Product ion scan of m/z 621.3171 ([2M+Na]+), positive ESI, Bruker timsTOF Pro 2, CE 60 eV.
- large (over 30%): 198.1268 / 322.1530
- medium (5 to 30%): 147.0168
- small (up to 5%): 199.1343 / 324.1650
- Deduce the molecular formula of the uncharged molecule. C17H21N3O2
- What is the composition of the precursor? C34H42N6NaO4+
- Candidate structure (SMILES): Cc1cc(NC(=O)N2CCCC2CCc2ccccc2)no1
